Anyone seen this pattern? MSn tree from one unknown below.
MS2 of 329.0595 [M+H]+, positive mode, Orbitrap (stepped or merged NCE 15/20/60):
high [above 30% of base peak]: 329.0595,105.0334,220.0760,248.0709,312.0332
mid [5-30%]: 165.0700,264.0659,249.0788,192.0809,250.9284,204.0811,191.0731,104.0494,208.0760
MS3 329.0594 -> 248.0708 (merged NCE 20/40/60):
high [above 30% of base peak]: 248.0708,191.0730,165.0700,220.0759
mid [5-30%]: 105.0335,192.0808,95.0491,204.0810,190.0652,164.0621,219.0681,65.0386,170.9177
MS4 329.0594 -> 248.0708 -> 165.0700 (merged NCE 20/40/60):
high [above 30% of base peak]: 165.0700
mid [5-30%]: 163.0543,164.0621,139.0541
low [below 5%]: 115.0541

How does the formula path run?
C16H13N2O4S+ -(H3NO2S)-> C16H10NO2+
1. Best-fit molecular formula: C16H12N2O4S
2. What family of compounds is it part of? Naphthoquinones
3. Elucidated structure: NS(=O)(=O)c1ccc(NC2=CC(=O)c3ccccc3C2=O)cc1
